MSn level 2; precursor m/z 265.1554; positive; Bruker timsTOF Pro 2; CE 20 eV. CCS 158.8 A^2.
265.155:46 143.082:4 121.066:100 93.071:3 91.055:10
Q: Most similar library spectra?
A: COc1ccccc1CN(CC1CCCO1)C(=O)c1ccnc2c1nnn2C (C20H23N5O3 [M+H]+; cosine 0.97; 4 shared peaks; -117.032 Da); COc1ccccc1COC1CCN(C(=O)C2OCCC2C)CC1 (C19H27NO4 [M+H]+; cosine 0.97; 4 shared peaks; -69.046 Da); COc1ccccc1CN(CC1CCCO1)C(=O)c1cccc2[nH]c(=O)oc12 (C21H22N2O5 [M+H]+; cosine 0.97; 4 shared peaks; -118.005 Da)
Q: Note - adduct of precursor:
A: [M+H]+
Q: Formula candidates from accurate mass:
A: C11H21FN2O4 (-1.6 ppm), C14H20N2O3 (+2.8 ppm), C13H25ClO3 (-4.2 ppm), C14H23ClF2 (+9.4 ppm); 13 CHNOPSFCl formulas within 10 ppm
Q: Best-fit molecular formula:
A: C14H20N2O3
Q: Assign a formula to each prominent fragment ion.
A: 143.082 C6H11N2O2+, 121.066 C8H9O+, 91.055 C7H7+
Q: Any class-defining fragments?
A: 91.055 = benzyl/tropylium
Q: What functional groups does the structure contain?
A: carboxylic acid; methoxy; tertiary amine; benzene ring; piperazine
Q: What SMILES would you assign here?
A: C1CN(CC(=O)O)CCN1Cc1ccccc1OC
